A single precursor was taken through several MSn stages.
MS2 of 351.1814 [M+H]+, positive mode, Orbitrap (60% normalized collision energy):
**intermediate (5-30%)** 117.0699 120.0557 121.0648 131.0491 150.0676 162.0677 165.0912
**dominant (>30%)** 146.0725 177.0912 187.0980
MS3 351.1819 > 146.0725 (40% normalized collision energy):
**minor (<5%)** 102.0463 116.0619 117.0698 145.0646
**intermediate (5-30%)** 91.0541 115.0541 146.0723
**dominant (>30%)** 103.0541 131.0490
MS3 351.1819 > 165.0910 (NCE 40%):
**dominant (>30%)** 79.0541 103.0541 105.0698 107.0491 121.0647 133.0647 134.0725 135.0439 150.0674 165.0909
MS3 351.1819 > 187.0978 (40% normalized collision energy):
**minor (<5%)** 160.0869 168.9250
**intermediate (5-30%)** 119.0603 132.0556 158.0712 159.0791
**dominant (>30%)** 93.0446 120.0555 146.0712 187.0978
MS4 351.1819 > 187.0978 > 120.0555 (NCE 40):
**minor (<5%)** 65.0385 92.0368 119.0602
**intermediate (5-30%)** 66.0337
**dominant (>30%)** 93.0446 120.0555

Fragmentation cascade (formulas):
C20H23N4O2+ -(C10H13N4O)-> C10H10O+
C20H23N4O2+ -(C10H10N4)-> C10H13O2+
C20H23N4O2+ -(C10H12O2)-> C10H11N4+ -(C4H5N)-> C6H6N3+
Formula	C20H22N4O2
Smiles	COc1cc2c(cc1OC)CN(c1nccn3nc(C4CC4)cc13)CC2
